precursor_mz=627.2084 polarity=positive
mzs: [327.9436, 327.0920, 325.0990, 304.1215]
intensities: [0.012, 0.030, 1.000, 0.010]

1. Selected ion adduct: [2M+Na]+
2. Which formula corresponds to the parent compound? C16H18N2O2S
3. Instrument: Bruker timsTOF Pro 2
4. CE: stepped 20/40/60 eV
5. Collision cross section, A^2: 259.5
